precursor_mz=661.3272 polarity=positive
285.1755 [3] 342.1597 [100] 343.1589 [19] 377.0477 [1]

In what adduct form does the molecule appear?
[2M+Na]+
Proposed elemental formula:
C17H22FN3O2
Instrument:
Bruker timsTOF Pro 2
Which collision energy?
20 eV
Collision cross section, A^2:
240.6
